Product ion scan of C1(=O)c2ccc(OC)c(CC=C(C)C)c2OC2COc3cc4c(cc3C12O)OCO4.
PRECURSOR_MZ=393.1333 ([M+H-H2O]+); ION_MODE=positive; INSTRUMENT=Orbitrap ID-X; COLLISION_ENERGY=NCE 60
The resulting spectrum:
medium	69.070 [C5H9+] 165.070 [C13H9+] 193.065 [C14H9O+] 223.076 [C15H11O2+] 239.071 [C15H11O3+] 251.070 [C16H11O3+] 265.049 [C16H9O4+] 266.058 [C16H10O4+] 279.066 [C17H11O4+] 294.053 [C17H10O5+]
strong	175.039 [C10H7O3+] 221.060 [C15H9O2+] 249.055 [C16H9O3+] 277.050 [C17H9O4+] 307.133 [C20H19O3+] 335.128 [C21H19O4+]
